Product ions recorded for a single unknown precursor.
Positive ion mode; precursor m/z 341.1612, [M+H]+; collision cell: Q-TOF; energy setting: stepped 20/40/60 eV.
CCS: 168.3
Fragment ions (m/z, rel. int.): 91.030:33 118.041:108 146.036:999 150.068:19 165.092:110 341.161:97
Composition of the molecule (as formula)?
C18H20N4O3
Suggested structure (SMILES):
COc1ccc(CCN(C)C(=O)c2cnn3cccnc23)cc1OC
